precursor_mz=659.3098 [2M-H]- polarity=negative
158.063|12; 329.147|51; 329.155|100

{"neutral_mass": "330.1580", "formula": "C18H22N2O4", "smiles": "Cc1nc2ccc(O)cc2cc1C(=O)NCC1(CCO)CCOC1", "instrument": "Bruker timsTOF Pro 2", "collision_energy": "20/40/60 eV combined", "ccs": "253.9"}
